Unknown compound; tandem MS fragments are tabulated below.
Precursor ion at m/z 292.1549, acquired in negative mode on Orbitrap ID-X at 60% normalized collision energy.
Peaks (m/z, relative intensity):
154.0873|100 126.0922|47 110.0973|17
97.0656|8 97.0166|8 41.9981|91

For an [M-H]- ion, the uncharged species has mass 292.1549 + 1.0073 = 293.1622 Da.
How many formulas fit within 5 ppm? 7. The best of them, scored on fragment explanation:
C11H24ClN5O2 +1.1 ppm, 100%
C10H24N5O3P +1.7 ppm, 100%
C16H23NO4 -1.8 ppm, 100%
Parsimony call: C16H23NO4 (-1.8 ppm, RDBE 6) beats C11H24ClN5O2, which covers the fragments equally but needs more heteroatom kinds.
Annotated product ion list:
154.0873 C8H12NO2-, loss of C8H10O2
126.0922 C7H12NO-, loss of C9H10O3
110.0973 C7H12N-, loss of C9H10O4
97.0656 C6H9O-, loss of C10H13NO3
97.0166 C4H3NO2-, loss of C12H19O2
41.9981 CNO-, loss of C15H22O3; cyanate
Likely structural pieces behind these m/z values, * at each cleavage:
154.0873 *C(=O)C(*)NC(=O)CCCCC
126.0922 *C(*)NC(=O)CCCCC
97.0656 *C(=O)CCCCC
Structure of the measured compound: Defensamide, C16H23NO4, CCCCCC(=O)NC(Cc1ccc(O)cc1)C(=O)OC.
